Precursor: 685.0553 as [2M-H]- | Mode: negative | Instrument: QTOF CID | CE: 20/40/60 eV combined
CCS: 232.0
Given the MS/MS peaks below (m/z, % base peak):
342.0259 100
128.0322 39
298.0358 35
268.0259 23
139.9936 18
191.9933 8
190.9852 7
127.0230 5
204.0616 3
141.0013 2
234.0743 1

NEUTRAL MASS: 343.0326
FORMULA: C14H11F2NO5S
RDBE: 9
SMILES: N(c1ccc(F)c(F)c1)S(=O)(=O)c1ccc(OC)c(C(=O)O)c1
